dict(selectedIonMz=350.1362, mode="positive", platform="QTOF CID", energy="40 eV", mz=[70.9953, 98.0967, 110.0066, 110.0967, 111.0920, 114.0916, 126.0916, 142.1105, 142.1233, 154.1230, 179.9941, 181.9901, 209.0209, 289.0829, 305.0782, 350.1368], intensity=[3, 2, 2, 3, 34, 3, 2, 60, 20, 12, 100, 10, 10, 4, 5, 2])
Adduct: [M+H]+
Neutral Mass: 349.1283
Formula: C17H23N3OS2
Smiles: OCCN1CCCC2C1CCN2Cc1csc(-c2cccs2)n1
